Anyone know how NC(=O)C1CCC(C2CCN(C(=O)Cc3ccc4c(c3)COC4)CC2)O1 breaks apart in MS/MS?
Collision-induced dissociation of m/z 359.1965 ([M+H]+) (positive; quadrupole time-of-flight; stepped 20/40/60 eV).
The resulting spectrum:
INTENSE (>30%): 154.123 [C9H16NO+]	199.145 [C10H19N2O2+]	359.197 [C20H27N2O4+] | MODERATE (5-30%): 105.070 [C8H9+]	109.102 [C8H13+]	133.065 [C9H9O+]	152.107 [C9H14NO+]	182.118 [C10H16NO2+]	314.175 [C19H24NO3+] | FAINT (<5%): 77.039 [C6H5+]	79.055 [C6H7+]	91.055 [C7H7+]	107.086 [C8H11+]	110.098 [C7H12N+]	136.112 [C9H14N+]	181.135 [C10H17N2O+]
CCS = 183.3
